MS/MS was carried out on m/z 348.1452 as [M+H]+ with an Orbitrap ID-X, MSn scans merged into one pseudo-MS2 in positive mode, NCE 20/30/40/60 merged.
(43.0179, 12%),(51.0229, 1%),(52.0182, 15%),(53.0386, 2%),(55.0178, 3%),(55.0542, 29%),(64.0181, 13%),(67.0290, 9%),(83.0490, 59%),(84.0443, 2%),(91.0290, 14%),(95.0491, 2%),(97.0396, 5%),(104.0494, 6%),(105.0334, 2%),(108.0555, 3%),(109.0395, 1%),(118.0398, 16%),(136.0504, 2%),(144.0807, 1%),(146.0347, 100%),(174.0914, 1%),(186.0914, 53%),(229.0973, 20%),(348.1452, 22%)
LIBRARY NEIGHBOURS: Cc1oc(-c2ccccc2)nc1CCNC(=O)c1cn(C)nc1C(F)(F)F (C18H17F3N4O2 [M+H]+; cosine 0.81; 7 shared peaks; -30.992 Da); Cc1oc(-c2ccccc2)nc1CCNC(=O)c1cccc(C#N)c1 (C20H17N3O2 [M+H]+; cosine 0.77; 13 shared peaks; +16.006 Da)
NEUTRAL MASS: 347.1382
FORMULA: C19H17N5O2
FRAGMENTS: 229.0973 C13H13N2O2+, 186.0914 C12H12NO+, 146.0347 C7H4N3O+, 118.0398 C6H4N3+, 64.0181 C4H2N+, 55.0178 C3H3O+, 52.0182 C3H2N+, 43.0179 C2H3O+
SMILES: Cc1oc(-c2ccccc2)nc1CCNC(=O)c1cnn2ccncc12
